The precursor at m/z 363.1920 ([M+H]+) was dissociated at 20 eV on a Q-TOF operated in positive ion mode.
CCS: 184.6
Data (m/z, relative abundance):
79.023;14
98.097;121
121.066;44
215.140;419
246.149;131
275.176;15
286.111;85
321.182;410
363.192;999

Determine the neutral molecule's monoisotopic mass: 362.1842. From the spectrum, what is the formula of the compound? C19H26N2O5. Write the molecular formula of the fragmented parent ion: C19H27N2O5+. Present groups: carboxylic acid, amide, methoxy, benzene ring. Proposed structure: COc1ccccc1CC(=O)N1CCCC(N(CC(=O)O)C(C)=O)CC1.
